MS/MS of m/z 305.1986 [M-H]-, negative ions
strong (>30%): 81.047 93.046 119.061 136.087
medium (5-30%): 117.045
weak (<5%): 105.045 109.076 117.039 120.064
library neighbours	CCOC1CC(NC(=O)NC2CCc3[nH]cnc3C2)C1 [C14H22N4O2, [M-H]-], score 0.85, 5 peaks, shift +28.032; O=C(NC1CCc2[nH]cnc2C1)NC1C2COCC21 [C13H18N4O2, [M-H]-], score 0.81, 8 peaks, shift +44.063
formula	C16H26N4O2
precursor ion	C16H25N4O2-
smiles	COCC1CCC(NC(=O)NC2CCc3[nH]cnc3C2)CC1
instrument	Bruker timsTOF Pro 2
collision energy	60 eV
ccs	176.4
